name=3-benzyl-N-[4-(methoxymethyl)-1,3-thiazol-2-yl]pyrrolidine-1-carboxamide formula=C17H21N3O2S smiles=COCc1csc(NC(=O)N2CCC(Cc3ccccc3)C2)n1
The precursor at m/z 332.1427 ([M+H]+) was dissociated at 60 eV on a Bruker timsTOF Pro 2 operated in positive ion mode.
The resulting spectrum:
{91.0545(999) = C7H7+ / 105.0701(138) = C8H9+ / 115.0546(187) = C9H7+ / 117.0702(462) = C9H9+ / 128.0624(155) = C10H8+ / 130.0782(132) = C10H10+ / 143.0856(87) = C11H11+ / 145.1015(148) = C11H13+}
Ion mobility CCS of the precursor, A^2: 180.7
